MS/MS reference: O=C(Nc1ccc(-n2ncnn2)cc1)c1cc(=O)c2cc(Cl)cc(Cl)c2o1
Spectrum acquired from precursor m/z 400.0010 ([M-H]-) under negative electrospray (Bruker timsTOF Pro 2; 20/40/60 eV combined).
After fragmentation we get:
Peak: 400.001 / 316 <C17H8Cl2N5O3->
Peak: 371.993 / 189
Peak: 344.979 / 21
Peak: 213.961 / 20
Peak: 212.951 / 565 <C9H3Cl2O2->
Peak: 184.051 / 700
Peak: 158.036 / 999
Peak: 144.963 / 120
Ion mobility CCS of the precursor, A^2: 192.2
